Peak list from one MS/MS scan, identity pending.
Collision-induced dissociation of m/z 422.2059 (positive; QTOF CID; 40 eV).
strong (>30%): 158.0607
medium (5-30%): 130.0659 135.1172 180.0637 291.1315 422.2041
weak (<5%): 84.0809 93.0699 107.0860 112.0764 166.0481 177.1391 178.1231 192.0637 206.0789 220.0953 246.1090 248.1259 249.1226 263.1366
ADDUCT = [M+H]+
FORMULA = C22H26F3N3O2
GROUPS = amide, benzene ring, indole, piperidine, trifluoromethyl
SMILES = C1CN(C(=O)c2ccc3c(ccn3C)c2)CCC1C1CCCN(C(=O)C(F)(F)F)C1
